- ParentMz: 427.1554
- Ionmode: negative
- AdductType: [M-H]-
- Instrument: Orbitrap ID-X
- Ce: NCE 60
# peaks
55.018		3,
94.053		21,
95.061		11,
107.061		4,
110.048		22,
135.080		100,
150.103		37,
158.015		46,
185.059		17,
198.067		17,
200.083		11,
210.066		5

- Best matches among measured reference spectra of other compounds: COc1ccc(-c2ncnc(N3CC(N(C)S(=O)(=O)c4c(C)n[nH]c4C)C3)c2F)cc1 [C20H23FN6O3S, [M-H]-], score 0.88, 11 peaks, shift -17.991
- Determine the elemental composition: C20H24N6O3S
- 2D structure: S(=O)(=O)(c1c(C)n[nH]c1C)N(C)C1CN(c2ccc(-c3ccccc3OC)nn2)C1
